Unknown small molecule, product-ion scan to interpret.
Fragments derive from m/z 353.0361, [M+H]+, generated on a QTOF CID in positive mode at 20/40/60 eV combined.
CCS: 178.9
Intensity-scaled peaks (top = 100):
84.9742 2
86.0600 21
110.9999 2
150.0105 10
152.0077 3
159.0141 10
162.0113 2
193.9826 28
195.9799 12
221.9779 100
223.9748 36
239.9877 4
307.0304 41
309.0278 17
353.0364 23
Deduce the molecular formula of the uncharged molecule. C15H13ClN2O4S. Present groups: carboxylic acid, amide, benzene ring, morpholine, thiazole, aryl chloride. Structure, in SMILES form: c1sc(-c2cccc(Cl)c2)nc1C(=O)N1CCOCC1C(=O)O.
